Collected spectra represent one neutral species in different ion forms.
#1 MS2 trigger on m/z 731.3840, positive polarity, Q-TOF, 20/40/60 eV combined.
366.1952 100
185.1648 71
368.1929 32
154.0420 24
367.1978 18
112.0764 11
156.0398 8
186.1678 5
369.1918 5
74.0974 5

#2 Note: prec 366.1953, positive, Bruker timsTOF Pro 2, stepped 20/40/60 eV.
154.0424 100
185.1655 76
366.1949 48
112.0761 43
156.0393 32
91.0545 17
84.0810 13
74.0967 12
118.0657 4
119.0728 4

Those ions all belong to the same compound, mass 365.1884 from 731.3840 as [2M+H]+, 365.1880 from 366.1953 as [M+H]+.
Q: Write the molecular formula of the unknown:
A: C19H28ClN3O2
Q: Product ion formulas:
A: from the [M+H]+ precursor, 185.1655 C10H21N2O+; 154.0424 C8H9ClN+; 112.0761 C6H10NO+; 91.0545 C7H7+; 84.0810 C5H10N+
Q: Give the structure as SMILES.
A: Cc1ccc(Cl)c(NCC(=O)N2CCC(C(=O)N(C)C(C)C)CC2)c1
